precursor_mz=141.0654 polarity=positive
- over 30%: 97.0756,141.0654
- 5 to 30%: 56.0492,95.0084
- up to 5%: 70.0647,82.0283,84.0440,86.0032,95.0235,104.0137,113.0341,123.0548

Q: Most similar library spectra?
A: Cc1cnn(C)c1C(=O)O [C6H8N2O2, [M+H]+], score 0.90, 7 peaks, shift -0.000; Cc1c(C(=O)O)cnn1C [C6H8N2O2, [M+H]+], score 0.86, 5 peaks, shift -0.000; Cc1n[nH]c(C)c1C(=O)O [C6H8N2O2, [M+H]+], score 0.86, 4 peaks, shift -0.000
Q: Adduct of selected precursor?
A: [M+H]+
Q: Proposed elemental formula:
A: C6H8N2O2
Q: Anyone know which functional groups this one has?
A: carboxylic acid, pyrazole
Q: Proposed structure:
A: Cc1nn(C)cc1C(=O)O
Q: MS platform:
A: Orbitrap ID-X
Q: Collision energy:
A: 20% (normalized)
